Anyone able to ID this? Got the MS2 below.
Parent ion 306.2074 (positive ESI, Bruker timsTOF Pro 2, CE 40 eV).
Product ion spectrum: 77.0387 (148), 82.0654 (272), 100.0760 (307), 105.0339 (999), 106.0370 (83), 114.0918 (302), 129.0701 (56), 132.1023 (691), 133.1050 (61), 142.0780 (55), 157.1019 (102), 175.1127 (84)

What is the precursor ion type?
[M+H]+
What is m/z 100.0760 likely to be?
C5H10NO+
Identify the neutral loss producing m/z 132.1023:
C12H14O
Which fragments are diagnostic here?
77.0387 = phenyl
Provide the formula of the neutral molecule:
C18H27NO3
What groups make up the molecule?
amide; alcohol; methoxy; benzene ring; pyrrolidine
SMILES:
COC1CC(CO)N(C(=O)CCC(C)(C)c2ccccc2)C1
